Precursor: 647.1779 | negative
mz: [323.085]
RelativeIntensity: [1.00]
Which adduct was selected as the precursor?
[2M-H]-
Anyone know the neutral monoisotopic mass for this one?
324.0922
Anyone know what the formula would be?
C15H14F2N2O4
Report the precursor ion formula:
C30H27F4N4O8-
Hydrogen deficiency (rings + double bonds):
9
Which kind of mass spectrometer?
Bruker timsTOF Pro 2
Collision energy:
20 eV
Collision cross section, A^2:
239.5
